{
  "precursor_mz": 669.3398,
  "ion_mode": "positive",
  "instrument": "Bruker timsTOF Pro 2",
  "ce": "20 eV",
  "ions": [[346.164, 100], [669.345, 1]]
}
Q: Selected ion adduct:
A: [2M+Na]+
Q: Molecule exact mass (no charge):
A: 323.1746
Q: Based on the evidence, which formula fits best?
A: C18H21N5O
Q: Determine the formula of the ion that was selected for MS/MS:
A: C36H42N10NaO2+
Q: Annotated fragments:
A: 346.164 C18H21N5NaO+
Q: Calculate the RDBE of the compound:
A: 11
